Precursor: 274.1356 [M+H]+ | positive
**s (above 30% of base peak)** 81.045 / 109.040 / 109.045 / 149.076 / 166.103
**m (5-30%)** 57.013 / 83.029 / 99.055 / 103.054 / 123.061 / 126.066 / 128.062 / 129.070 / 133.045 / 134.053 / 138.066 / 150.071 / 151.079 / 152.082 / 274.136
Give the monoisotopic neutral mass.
273.1277
Proposed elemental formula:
C15H16FN3O
Fragment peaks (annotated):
166.103 C10H13FN+, 149.076 C10H10F+, 109.045 C7H6F+, 109.040 C5H5N2O+, 81.045 C4H5N2+
Q: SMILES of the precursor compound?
CC1(c2ccc(F)cc2)CC1NC(=O)Cc1ccn[nH]1
Which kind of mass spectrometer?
Orbitrap ID-X, MSn scans merged into one pseudo-MS2
CE:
NCE 15/20/30/40/60 merged
